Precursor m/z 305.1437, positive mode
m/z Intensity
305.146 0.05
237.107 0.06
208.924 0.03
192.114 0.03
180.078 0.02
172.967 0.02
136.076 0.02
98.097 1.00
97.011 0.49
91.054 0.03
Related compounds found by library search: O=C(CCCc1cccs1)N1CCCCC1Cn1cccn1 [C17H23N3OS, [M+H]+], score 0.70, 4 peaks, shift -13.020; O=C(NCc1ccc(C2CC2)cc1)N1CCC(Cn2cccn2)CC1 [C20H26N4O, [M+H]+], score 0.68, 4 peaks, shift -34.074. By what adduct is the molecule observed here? [M+H]+. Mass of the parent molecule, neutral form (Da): 304.1358. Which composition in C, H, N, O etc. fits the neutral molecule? C15H20N4OS. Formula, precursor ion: C15H21N4OS+. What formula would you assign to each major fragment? 237.107 C12H17N2OS+, 192.114 C10H14N3O+, 98.097 C6H12N+, 97.011 C5H5S+. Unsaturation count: 8. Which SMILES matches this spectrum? O=C(NCc1cccs1)N1CCC(Cn2ccnc2)CC1. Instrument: Orbitrap ID-X. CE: 30% (normalized).
